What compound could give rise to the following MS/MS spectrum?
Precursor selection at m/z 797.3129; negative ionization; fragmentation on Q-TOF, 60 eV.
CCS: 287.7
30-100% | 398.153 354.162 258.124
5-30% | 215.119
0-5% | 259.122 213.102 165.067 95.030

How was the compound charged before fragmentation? [2M-H]-
Formula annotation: C21H22FN3O4
Substructures: carboxylic acid, amide, tertiary amine, benzene ring, piperidine, aryl fluoride
What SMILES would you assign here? O=C(CN1CCC(NC(=O)c2ccc(C(=O)O)cc2F)CC1)Nc1ccccc1
What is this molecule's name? 3-fluoro-4-({1-[(phenylcarbamoyl)methyl]piperidin-4-yl}carbamoyl)benzoic acid
